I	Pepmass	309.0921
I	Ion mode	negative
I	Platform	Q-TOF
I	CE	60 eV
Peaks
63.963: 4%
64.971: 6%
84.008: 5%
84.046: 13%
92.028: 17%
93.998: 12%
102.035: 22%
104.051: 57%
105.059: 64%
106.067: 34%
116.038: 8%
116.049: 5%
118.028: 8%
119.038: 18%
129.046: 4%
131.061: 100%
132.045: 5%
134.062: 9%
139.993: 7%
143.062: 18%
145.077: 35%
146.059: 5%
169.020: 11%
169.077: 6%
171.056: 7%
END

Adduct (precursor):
[M-H]-
Exact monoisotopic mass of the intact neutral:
310.0987
Major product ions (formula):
119.038 C7H5NO-; 106.067 C7H8N-; 105.059 C7H7N-; 104.051 C7H6N-; 102.035 C7H4N-; 93.998 CH4NO2S-; 92.028 C6H4O-; 84.046 C4H6NO-
Neutral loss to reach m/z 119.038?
C7H12NO3S
What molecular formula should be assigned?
C14H18N2O4S
Ring/double-bond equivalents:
7
Structure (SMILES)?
O1CCN(C(=O)c2ccc(S(=O)(=O)NC)cc2)C2(CC2)C1
